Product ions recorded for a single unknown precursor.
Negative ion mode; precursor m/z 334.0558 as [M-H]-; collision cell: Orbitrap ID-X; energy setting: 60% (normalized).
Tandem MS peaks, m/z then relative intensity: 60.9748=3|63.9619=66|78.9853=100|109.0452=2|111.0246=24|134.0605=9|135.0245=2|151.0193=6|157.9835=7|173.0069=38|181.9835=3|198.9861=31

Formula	C16H14FNO4S
Smiles	CC(=O)c1cccc(NC(=O)CS(=O)(=O)c2ccc(F)cc2)c1
